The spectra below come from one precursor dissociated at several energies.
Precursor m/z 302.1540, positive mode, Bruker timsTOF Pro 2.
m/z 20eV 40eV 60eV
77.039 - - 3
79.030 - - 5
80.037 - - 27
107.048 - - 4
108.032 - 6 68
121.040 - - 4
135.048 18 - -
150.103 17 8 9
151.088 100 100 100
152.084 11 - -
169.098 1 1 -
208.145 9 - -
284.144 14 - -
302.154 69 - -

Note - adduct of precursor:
[M+H]+
Identify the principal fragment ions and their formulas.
284.144 C13H22N3O2S+; 151.088 C8H11N2O+; 150.103 C8H12N3+; 135.048 C5H11O2S+; 108.032 C5H4N2O+; 80.037 C4H4N2+
Neutral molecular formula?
C13H23N3O3S
Structure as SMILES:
CCS(=O)(=O)CC(C)NC(=O)c1cc(CC(C)C)n[nH]1
